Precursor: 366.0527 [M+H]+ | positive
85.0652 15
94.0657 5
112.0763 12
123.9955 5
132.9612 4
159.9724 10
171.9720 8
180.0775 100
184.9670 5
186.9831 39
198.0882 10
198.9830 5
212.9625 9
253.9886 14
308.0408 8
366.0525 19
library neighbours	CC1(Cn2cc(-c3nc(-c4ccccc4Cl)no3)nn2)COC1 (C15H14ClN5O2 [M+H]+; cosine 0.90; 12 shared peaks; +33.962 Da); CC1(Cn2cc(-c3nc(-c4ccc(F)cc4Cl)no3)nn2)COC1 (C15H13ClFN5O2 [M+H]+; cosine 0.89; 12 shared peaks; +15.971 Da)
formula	C15H13Cl2N5O2
precursor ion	C15H14Cl2N5O2+
fragments	212.9625 C8H3Cl2N2O+; 186.9831 C7H5Cl2N2+; 184.9670 C7H3Cl2N2+; 85.0652 C5H9O+
smiles	c1(-c2nc(-c3c(Cl)cccc3Cl)no2)cn(CC2(C)COC2)nn1
instrument	Bruker timsTOF Pro 2
collision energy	stepped 20/40/60 eV
ccs	184.8
